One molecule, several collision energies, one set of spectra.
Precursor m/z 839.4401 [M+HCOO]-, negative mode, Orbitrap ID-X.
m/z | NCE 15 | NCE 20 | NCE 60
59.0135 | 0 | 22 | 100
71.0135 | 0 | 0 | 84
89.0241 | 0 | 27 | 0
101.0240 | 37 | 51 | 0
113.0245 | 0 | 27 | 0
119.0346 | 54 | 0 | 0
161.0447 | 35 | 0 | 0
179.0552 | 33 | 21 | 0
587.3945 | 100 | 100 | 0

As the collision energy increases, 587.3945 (C35H55O7-) gives way to 59.0135 (C2H3O2-) as the dominant ion.
Molecular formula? C42H66O14. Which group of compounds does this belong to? Lipids and lipid-like molecules > Prenol lipids > Terpene glycosides. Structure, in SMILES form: CC1OC(OC2CCC3(C)C(CCC4(C)C3CC=C3C5CC(C)(C)CCC5(C(=O)OC5OC(CO)C(O)C(O)C5O)CCC34C(=O)O)C2(C)C)C(O)C(O)C1O.
